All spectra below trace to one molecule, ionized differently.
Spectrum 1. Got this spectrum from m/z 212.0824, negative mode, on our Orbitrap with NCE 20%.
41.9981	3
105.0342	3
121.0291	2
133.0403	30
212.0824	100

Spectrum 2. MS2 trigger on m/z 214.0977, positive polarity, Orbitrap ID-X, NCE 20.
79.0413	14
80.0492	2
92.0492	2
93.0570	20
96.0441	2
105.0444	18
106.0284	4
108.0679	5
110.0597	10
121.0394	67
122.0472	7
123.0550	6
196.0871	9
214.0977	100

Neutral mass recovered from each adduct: 213.0897 from 212.0824 as [M-H]-, 213.0904 from 214.0977 as [M+H]+.
1. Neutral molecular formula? C12H11N3O
2. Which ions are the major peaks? from the [M-H]- precursor, 133.0403 C7H5N2O-
3. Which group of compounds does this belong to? Pyridinecarboxylic acids and derivatives
4. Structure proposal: O=C(NNc1ccccc1)c1ccncc1
